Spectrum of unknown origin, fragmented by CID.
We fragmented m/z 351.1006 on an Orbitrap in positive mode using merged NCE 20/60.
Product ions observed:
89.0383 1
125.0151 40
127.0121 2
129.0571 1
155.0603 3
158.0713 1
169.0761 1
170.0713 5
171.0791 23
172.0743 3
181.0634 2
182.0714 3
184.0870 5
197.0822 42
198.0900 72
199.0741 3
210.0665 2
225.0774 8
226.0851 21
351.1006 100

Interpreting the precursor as [M+H]+ gives M = 351.1006 - 1.0073, i.e. 350.0933 Da.
5 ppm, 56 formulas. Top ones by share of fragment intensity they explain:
C19H15ClN4O -0.3 ppm, 99%
C9H13ClF2N10O +0.8 ppm, 100%
C14H12F2N6O3 -1.6 ppm, 100%
C17H11FN6O2 +1.6 ppm, 100%
Spectrum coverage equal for C19H15ClN4O and C14H12F2N6O3. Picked C19H15ClN4O, -0.3 ppm, RDBE 14.
Observed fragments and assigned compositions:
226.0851 C12H10N4O+, loss of C7H6Cl
225.0774 C12H9N4O+, loss of C7H7Cl
198.0900 C11H10N4+, loss of C8H6ClO
197.0822 C11H9N4+, loss of C8H7ClO
184.0870 C11H10N3+, loss of C8H6ClNO
125.0151 C7H6Cl+, loss of C12H10N4O; chlorobenzyl
Which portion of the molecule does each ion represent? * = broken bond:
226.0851 *n1cc(-c2ccc3c(N)n[nH]c3c2)ccc1=O
225.0774 *n1cc(-c2ccc3c(N)n[nH]c3c2)ccc1=O
125.0151 *Cc1cccc(Cl)c1
The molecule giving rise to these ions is Nc1n[nH]c2cc(-c3ccc(=O)n(Cc4cccc(Cl)c4)c3)ccc12 (C19H15ClN4O).
